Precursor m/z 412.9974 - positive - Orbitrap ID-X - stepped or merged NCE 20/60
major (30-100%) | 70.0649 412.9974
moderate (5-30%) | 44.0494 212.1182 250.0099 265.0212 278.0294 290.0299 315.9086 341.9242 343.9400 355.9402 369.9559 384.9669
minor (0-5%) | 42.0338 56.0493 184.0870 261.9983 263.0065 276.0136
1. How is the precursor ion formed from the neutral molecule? [M+H]+
2. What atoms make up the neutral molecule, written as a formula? C15H18Br2N4
3. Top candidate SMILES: n12c(N3CCNCC3)nc3c(C)c(Br)c(Br)c(c31)CCC2
